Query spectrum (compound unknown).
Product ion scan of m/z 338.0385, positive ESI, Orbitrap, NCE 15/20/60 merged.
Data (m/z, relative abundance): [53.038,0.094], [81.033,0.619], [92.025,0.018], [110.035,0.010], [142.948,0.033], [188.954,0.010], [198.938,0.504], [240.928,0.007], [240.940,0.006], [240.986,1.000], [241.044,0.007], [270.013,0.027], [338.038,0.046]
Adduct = [M+H]+
Neutral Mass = 337.0314
Precursor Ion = C15H17BrNO3+
Formula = C15H16BrNO3
Rdbe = 8
Groups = amide; benzene ring; furan; aryl bromide
Smiles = c1coc(CNC(=O)c2ccc(OC(C)C)c(Br)c2)c1
